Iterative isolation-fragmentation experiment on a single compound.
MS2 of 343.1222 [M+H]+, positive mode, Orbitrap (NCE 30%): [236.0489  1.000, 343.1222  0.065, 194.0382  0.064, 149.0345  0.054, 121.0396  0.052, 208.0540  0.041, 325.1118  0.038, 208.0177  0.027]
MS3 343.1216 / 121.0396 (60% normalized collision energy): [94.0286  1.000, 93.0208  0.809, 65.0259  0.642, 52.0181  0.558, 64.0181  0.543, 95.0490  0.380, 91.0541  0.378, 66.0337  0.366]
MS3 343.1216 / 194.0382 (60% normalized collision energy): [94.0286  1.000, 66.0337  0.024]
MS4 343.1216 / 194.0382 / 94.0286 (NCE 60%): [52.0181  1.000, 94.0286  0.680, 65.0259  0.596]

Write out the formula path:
C17H19N4O2S+, minus C9H11NO gives C8H8N3OS+
- Which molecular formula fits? C17H18N4O2S
- Give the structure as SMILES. CCn1c(SCC(=O)Nc2ccccc2C)nnc1-c1ccco1
